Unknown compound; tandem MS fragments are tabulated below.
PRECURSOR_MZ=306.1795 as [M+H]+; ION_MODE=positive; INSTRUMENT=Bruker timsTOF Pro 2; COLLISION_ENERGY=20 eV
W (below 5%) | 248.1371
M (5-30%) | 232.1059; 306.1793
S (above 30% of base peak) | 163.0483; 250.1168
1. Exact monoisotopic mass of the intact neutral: 305.1715
2. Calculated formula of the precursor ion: C14H23F3N3O+
3. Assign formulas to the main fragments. 250.1168 C10H15F3N3O+; 232.1059 C10H13F3N3+; 163.0483 C6H6F3N2+
4. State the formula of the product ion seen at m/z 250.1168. C10H15F3N3O+
5. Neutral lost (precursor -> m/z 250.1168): C4H8
6. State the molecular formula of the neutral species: C14H22F3N3O
7. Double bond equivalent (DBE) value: 4
8. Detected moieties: secondary amine; pyrazole; trifluoromethyl
9. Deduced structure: Cn1cc(CNC2CC(C)(C)OC2(C)C)c(C(F)(F)F)n1
